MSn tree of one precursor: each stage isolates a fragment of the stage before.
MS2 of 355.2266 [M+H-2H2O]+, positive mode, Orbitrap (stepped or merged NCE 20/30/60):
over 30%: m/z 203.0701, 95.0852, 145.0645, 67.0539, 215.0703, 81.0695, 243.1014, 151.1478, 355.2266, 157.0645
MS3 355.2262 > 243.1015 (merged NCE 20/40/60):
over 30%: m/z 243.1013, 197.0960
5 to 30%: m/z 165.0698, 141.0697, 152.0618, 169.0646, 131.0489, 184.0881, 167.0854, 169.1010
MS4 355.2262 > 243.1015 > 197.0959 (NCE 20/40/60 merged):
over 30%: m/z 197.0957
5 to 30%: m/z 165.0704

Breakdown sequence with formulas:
C23H31O3+ -(C8H16)-> C15H15O3+ -(CH2O2)-> C14H13O+
Question: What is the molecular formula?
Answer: C23H34O5
Question: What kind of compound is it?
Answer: Phenoxyacetic acid derivatives
Question: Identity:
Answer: Treprostinil
Question: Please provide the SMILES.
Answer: C(CCCC)C(O)CCC1C(O)CC2Cc3c(cccc3OCC(=O)O)CC21
